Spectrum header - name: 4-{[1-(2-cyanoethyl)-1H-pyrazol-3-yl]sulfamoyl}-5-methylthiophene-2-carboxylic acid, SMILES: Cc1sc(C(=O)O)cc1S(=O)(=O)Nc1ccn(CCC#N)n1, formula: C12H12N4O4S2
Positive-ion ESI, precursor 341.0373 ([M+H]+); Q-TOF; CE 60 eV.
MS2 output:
68.9794[186]
83.0474[185]
94.0402[247]
94.9948[414]
96.0028[999]
96.0562[986]
99.0266[167]
135.0675[287]
CCS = 240.6
